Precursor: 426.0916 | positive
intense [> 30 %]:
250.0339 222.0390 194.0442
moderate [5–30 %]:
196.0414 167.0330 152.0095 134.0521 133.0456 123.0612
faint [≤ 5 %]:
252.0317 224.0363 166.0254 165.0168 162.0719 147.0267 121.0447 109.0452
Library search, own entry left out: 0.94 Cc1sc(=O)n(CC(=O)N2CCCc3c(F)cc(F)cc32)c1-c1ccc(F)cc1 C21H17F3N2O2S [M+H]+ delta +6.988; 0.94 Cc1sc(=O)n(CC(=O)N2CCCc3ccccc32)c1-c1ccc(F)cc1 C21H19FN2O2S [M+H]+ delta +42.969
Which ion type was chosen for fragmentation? [M+H]+
Exact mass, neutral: 425.0846
What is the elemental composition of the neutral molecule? C21H16FN3O4S
Note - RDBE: 15
Any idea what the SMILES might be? Cc1sc(=O)n(CC(=O)Nc2ccc3c(c2)C(=O)N(C)C3=O)c1-c1ccc(F)cc1
Instrument: Bruker timsTOF Pro 2
Which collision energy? stepped 20/40/60 eV
CCS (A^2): 187.6
